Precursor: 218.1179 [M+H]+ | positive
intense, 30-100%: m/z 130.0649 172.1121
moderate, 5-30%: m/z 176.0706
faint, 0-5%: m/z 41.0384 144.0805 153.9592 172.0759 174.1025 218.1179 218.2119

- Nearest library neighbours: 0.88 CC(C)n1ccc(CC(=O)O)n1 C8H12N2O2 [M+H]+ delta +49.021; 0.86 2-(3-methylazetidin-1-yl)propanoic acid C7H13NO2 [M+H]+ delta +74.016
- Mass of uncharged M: 217.1103
- Give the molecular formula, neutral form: C13H15NO2
- Which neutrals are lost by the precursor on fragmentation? C3H6 (propene) to 176.0706; CH2O2 (formic acid (or H2O + CO)) to 172.1121
- Peaks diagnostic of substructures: 130.0649 = indolylmethyl (quinolinium)
- Calc. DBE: 7
- Propose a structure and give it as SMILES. CC(C)n1cc(CC(=O)O)c2ccccc21
- Instrument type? Orbitrap ID-X
- Which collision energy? 30% (normalized)
